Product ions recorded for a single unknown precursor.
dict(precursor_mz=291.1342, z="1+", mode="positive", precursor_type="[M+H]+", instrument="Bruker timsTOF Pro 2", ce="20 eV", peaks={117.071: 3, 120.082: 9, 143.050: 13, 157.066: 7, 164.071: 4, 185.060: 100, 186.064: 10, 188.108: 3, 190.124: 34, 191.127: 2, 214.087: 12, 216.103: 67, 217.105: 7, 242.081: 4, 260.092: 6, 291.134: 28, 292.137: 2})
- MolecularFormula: C15H18N2O4
- Structure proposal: CN1C(=O)CCC(C(=O)NCC(=O)O)C1c1ccccc1
